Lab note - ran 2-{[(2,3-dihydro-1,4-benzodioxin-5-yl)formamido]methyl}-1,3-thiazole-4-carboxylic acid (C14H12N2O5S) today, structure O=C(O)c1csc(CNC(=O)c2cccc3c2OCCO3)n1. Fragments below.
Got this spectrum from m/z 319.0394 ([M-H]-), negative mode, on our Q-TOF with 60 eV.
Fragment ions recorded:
# mass,Relative intensity %
70.983,24
91.019,35
111.003,37
118.030,98
142.031,21
146.025,56
156.032,77
157.041,21
170.026,25
184.027,77
185.037,23
197.034,25
198.042,63
201.013,36
229.008,100
230.016,14
CCS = 182.4
